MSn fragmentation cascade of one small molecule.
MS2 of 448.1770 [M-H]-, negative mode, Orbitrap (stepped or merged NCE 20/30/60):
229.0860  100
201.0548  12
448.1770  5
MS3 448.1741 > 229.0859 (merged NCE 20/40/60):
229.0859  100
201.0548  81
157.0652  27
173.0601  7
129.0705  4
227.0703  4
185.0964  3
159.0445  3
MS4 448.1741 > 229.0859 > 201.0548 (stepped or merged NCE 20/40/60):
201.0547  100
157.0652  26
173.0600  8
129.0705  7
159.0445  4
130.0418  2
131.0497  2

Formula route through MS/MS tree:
C26H26NO6- -(C12H13NO3)-> C14H13O3- -(C2H4)-> C12H9O3-
{"formula": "C26H27NO6", "smiles": "Cc1c(OC(C)C(=O)NC(Cc2ccccc2)C(=O)O)ccc2c3c(c(=O)oc12)CCCC3"}
